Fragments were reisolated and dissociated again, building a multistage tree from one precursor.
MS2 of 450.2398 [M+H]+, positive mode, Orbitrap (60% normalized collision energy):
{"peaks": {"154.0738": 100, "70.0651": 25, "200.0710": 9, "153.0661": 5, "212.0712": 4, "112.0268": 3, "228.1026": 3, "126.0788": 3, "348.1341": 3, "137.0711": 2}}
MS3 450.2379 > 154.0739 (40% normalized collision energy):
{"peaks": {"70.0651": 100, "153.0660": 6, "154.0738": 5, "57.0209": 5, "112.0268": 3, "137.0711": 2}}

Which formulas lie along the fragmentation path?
C26H32N3O4+ -(C19H22NO2)-> C7H10N2O2+
Formula: C26H31N3O4. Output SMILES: C=CC(C)(C)C1(CC2NC(=O)C3CCCN3C2=O)C(=O)Nc2cc3c(cc21)C=CC(C)(C)O3. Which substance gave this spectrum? Asperversiamide H. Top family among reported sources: Trichocomaceae.
